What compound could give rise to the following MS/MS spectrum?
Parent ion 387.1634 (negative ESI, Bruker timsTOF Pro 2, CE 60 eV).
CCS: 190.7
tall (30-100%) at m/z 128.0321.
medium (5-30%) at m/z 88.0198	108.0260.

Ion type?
[M-H]-
Candidate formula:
C20H22F2N4O2
Enter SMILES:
O=C(CN1CCCCC1C(=O)Nc1cc(F)cc(F)c1)NCc1cccnc1
